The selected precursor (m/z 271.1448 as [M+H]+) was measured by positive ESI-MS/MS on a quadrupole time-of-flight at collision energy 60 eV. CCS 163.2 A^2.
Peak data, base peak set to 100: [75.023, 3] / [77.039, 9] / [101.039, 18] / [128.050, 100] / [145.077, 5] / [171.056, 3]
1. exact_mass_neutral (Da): 270.1368
2. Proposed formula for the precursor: C16H19N2O2+
3. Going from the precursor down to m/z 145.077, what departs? C7H10O2
4. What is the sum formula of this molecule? C16H18N2O2
5. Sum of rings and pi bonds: 9
6. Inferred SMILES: COC1(CC(=O)Nc2cc3ccccc3cn2)CCC1
